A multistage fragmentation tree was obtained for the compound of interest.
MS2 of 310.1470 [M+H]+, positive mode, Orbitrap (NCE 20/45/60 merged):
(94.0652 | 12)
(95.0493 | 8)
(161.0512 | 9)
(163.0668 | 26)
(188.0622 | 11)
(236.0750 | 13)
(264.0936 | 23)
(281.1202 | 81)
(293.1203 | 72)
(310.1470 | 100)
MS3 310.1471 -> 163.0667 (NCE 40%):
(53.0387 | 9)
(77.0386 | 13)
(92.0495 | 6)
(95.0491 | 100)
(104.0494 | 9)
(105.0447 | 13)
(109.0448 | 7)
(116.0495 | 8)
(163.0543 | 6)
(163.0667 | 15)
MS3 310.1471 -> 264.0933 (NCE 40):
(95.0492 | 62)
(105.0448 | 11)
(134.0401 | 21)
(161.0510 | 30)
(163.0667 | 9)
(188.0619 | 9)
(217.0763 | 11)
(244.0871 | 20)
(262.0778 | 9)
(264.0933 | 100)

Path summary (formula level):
C17H17FN5+ -(CH6N2)-> C16H11FN3+
1. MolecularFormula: C17H16FN5
2. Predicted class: Benzene and substituted derivatives / Phenylmethylamines
3. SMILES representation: N(c1ccccc1)c1nc(Nc2ccc(CN)cc2)ncc1F
